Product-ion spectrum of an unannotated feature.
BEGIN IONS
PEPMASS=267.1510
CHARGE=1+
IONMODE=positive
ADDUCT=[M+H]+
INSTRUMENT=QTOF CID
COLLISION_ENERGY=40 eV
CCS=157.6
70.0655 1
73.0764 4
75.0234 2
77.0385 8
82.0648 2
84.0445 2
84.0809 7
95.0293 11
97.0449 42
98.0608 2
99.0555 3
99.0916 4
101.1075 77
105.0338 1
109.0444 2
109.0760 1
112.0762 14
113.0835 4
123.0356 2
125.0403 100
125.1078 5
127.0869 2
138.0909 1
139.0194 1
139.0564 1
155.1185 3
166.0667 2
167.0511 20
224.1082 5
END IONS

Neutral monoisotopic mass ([M+H]+): 267.1510 - 1.0073 = 266.1437 Da
Candidate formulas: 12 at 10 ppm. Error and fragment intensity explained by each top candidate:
C14H19FN2O2 +2.5 ppm, 100%
C9H20ClFN6 +5.7 ppm, 70%
C7H16F2N8O +8.3 ppm, 54%
The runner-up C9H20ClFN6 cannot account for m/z 98.0608, which C14H19FN2O2 explains as C5H8NO+.
Best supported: C14H19FN2O2, mass error +2.5 ppm, RDBE 6.
Peak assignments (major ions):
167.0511 C9H8FO2+, loss of C5H12N2
125.0403 C7H6FO+, loss of C7H14N2O
112.0762 C6H10NO+, loss of C8H10FNO
101.1075 C5H13N2+, loss of C9H7FO2
97.0449 C6H6F+, loss of C8H14N2O2
Answer: C14H19FN2O2, O=C(CCOc1ccccc1F)N1CCCNCC1
